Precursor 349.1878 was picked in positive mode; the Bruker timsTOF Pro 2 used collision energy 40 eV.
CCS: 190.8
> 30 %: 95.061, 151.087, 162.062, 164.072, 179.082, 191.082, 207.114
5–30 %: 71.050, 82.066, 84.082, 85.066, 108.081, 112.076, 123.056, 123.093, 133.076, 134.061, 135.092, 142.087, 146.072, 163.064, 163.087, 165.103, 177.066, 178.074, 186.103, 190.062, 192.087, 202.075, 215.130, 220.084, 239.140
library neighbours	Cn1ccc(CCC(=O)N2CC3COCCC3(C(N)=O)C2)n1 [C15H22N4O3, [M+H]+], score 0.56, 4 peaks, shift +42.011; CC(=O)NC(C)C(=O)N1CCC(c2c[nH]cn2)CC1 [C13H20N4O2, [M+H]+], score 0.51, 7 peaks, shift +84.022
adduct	[M+H]+
formula	C17H24N4O4
smiles	COCC1CN(C(=O)c2cc(Cn3cc(C)cn3)on2)CC(C)(C)O1
